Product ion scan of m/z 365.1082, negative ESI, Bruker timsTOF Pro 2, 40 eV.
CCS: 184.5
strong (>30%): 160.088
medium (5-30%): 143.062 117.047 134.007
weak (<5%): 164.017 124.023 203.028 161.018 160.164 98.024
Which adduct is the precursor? [M-H]-
Formulas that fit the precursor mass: C11H26Cl2FN4O2P (+0.1 ppm), C19H18N4O2S (+1.2 ppm), C16H24F2O3S2 (+5.4 ppm), C9H24Cl2N6O5 (-8.3 ppm), C15H22Cl2F2N4 (-9.5 ppm); 123 CHNOPSFCl formulas within 10 ppm
Empirical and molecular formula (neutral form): C19H18N4O2S
What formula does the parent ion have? C19H17N4O2S-
Inferred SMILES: CC(NC(=O)CN1C(=O)CSc2ccccc21)c1nc2ccccc2[nH]1
Annotated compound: N-[1-(1H-1,3-benzodiazol-2-yl)ethyl]-2-(3-oxo-3,4-dihydro-2H-1,4-benzothiazin-4-yl)acetamide
